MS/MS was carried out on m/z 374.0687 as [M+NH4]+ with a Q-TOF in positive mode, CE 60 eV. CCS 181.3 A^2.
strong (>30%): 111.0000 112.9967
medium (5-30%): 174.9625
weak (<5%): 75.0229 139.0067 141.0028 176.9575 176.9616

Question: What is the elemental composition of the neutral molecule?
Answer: C13H13ClN4O4S
Question: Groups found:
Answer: amide; sulfonamide; benzene ring; pyrrolidine; aryl chloride
Question: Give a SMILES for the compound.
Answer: O=S(=O)(c1cccc(Cl)c1)N1CCCC1c1nc(C(N)=O)no1
